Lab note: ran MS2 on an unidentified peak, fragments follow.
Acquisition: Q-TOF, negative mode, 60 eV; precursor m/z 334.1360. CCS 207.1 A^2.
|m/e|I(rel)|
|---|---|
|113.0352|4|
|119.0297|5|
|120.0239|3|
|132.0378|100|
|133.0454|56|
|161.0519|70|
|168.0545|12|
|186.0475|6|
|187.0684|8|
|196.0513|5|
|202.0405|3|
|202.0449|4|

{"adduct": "[M-H]-", "formula": "C20H18FN3O", "smiles": "O=C(NC1CC1Cc1ccccc1)c1c[nH]nc1-c1ccc(F)cc1"}
